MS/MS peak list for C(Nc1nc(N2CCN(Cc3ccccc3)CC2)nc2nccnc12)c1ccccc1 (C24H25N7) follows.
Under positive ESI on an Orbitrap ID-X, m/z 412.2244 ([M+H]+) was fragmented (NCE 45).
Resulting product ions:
strong (>30%): 279.1353 [C15H15N6+] 91.0539 [C7H7+]
medium (5-30%): 305.1509 [C17H17N6+] 253.1193 [C13H13N6+]
weak (<5%): 117.0696 [C9H9+] 174.0773 [C8H8N5+] 160.1119 [C11H14N+] 320.1620 [C17H18N7+]
